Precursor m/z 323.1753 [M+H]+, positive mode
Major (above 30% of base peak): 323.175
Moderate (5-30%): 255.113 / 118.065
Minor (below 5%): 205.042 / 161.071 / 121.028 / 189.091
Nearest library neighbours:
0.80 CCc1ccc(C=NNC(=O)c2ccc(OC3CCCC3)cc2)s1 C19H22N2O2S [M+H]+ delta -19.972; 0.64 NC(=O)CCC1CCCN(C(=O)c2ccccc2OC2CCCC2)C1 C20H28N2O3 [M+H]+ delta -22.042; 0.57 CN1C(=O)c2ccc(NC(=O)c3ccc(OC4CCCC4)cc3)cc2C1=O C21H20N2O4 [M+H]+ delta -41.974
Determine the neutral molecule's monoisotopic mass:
322.1681
Which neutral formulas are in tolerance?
C20H22N2O2 (-0.3 ppm), C12H26N4O4S (+1.7 ppm), C13H22N8S (-2.5 ppm); 14 CHNOPSFCl formulas within 5 ppm
Formula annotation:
C20H22N2O2
Output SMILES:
CC(=NNC(=O)c1ccc(OC2CCCC2)cc1)c1ccccc1
So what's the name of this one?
4-(cyclopentyloxy)-N'-(1-phenylethylidene)benzohydrazide
Instrument:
Orbitrap ID-X
Which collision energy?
NCE 20%
